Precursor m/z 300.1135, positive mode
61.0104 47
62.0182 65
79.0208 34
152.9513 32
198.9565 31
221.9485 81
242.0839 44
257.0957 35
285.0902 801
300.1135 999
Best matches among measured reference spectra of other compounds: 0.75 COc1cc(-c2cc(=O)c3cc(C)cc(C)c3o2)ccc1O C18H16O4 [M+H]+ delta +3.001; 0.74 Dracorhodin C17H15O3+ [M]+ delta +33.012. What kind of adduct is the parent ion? [M+H-H2O]+. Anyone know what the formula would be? C19H15N3O2. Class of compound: N-alkylindoles. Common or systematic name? CP21R7. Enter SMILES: C1(c2cccc(N)c2)=C(c2cn(C)c3ccccc23)C(=O)NC1=O. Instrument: Orbitrap ID-X. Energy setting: stepped or merged NCE 20/60.
